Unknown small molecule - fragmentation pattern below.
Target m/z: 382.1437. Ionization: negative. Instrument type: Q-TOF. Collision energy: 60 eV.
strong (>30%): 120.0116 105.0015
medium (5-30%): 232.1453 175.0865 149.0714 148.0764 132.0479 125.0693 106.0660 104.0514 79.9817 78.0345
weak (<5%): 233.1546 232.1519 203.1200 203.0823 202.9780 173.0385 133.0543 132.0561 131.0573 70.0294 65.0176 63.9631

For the [M+HCOO]- case the neutral comes to 382.1437 - 44.9982 = 337.1455 Da.
48 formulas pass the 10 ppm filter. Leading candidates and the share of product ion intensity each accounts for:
C16H23N3O3S -1.5 ppm, 98%
C10H24N7O2PS +1.5 ppm, 98%
C9H20FN9O2S +3.0 ppm, 100%
C12H19N9OS +6.4 ppm, 100%
Tie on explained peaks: C16H23N3O3S vs C12H19N9OS. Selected C16H23N3O3S at -1.5 ppm, RDBE 7.
Main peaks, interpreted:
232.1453 C13H18N3O-, loss of C4H6O4S
149.0714 C8H9N2O-, loss of C9H15NO4S
148.0764 C9H10NO-, loss of C8H14N2O4S
132.0479 C5H10NOS-, loss of C12H14N2O4
120.0116 C3H6NO2S-, loss of C14H18N2O3
106.0660 C7H8N-, loss of C10H16N2O5S
105.0015 C3H5O2S-, loss of C14H19N3O3
104.0514 C7H6N-, loss of C10H18N2O5S
78.0345 C5H4N-, loss of C12H20N2O5S
Correct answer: C1CC(NC(=O)CCc2ccncc2)CCN1S(=O)(=O)C1CC1 with formula C16H23N3O3S
